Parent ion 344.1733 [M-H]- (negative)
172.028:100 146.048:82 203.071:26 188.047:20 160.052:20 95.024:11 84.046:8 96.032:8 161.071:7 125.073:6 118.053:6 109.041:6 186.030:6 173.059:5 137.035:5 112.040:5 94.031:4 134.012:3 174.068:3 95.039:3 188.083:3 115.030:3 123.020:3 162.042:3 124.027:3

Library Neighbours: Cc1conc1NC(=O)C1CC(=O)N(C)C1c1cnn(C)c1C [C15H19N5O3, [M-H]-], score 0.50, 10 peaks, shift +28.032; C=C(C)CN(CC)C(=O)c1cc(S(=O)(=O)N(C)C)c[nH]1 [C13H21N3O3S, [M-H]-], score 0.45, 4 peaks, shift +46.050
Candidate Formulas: C9H25ClFN9O2 (+0.6 ppm), C17H23N5O3 (+1.4 ppm), C9H28ClN9OS (-5.9 ppm), C17H26ClF2N3 (+6.5 ppm), C15H22F3N5O (+8.5 ppm); 37 CHNOPSFCl formulas within 10 ppm
Formula: C17H23N5O3
Smiles: CCc1onc(C)c1NC(=O)C1CC(=O)N(C)C1c1cnn(C)c1C
Instrument: Bruker timsTOF Pro 2
Collision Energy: 60 eV
Ccs: 189.0
